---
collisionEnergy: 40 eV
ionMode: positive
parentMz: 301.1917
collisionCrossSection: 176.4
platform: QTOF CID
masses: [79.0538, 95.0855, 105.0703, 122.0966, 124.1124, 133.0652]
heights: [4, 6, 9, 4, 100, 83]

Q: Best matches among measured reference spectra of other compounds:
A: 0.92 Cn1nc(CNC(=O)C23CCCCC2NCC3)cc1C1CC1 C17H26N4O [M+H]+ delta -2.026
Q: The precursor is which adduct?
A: [M+H]+
Q: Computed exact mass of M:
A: 300.1838
Q: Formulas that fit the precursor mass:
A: C18H24N2O2 (+2.2 ppm), C8H25FN8OS (-3.9 ppm), C17H29ClO2 (-3.9 ppm), C12H26F2N2O4 (-5.5 ppm); 17 CHNOPSFCl formulas within 10 ppm
Q: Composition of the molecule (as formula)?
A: C18H24N2O2
Q: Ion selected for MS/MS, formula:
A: C18H25N2O2+
Q: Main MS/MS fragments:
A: 133.0652 C9H9O+; 124.1124 C8H14N+; 105.0703 C8H9+; 95.0855 C7H11+; 79.0538 C6H7+
Q: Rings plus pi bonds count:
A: 8
Q: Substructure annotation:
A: amide; secondary amine; benzene ring; pyrrolidine
Q: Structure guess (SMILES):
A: O=C(NCc1cccc2c1OCC2)C12CCCCC1NCC2
